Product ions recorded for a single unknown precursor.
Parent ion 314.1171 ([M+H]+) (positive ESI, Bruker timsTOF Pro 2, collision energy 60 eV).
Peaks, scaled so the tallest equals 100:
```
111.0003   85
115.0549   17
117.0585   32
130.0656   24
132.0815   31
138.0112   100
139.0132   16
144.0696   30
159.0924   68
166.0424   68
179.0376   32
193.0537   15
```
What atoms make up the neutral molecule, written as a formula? C16H16ClN5
Annotated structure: CCc1c(NCc2ncccn2)cnn1-c1ccc(Cl)cc1
